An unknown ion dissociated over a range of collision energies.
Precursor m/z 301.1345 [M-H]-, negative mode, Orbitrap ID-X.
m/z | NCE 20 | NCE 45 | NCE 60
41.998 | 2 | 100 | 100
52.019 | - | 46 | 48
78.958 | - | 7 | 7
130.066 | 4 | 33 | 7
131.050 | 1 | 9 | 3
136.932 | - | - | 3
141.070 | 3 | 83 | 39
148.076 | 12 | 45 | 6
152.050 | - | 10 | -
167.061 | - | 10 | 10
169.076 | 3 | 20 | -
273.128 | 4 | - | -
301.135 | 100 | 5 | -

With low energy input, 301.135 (C20H17N2O-) is the prominent product ion; with high energy input, 41.998 (CNO-) is.
Neutral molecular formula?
C20H18N2O
Enter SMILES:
O=C(CCc1ccccc1)NN=Cc1cccc2ccccc12
Name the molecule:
N'-(1-naphthylmethylene)-3-phenylpropanohydrazide
